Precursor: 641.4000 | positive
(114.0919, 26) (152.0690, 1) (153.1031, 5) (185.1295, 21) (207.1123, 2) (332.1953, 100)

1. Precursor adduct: [2M+Na]+
2. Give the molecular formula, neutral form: C16H27N3O3
3. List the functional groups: amide; methoxy; tertiary amine; pyrrolidine
4. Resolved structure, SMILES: CC(C)(C)c1cc(CN2CCCC2(COC)C(=O)NC)no1
5. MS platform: Bruker timsTOF Pro 2
6. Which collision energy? stepped 20/40/60 eV
7. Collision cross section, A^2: 253.5
